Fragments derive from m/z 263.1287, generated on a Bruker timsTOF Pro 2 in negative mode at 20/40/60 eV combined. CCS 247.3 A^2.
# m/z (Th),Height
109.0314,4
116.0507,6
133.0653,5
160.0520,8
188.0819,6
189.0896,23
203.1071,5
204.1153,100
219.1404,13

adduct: [M-H]-
formula: C15H20O4
smiles: COc1ccc(C2(C(=O)O)CCCCC2)cc1OC
